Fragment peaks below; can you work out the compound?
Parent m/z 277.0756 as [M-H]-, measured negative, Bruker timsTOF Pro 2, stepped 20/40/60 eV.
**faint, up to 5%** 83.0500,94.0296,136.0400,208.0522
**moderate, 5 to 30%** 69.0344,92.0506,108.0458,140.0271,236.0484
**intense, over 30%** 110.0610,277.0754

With [M-H]- as the ion type, we get M = 277.0756 + 1.0073 = 278.0829.
The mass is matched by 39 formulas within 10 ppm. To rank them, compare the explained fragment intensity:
C7H15ClN8S -0.1 ppm, 100%
C14H15ClN2O2 +2.4 ppm, 100%
C8H10N10S +6.5 ppm, 100%
C15H10N4O2 +9.0 ppm, 100%
Fragment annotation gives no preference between C14H15ClN2O2 and C8H10N10S; C14H15ClN2O2 is the formula (+2.4 ppm, RDBE 8).
Annotated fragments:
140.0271 C7H7ClN-, loss of C7H7NO2
136.0400 C7H6NO2-, loss of C7H8ClN
110.0610 C6H8NO-, loss of C8H6ClNO
108.0458 C6H6NO-, loss of C8H8ClNO
92.0506 C6H6N-, loss of C8H8ClNO2
Q: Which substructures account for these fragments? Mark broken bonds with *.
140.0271 *Nc1ccc(C)c(Cl)c1
136.0400 *C(=O)Cc1c(C)noc1C
110.0610 *Cc1c(C)noc1C
108.0458 *Cc1c(C)noc1C
Result: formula C14H15ClN2O2, SMILES Cc1noc(C)c1CC(=O)Nc1ccc(C)c(Cl)c1
